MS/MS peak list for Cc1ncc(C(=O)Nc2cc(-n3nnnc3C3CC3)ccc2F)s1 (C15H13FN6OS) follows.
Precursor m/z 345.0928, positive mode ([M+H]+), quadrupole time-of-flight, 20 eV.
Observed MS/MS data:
345.094 | 24 C15H14FN6OS+; 317.088 | 14; 302.076 | 38; 299.076 | 23; 190.078 | 12; 126.001 | 100 C5H4NOS+; 100.022 | 12 C4H6NS+; 98.006 | 18 C4H4NS+
Ion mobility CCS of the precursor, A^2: 183.4
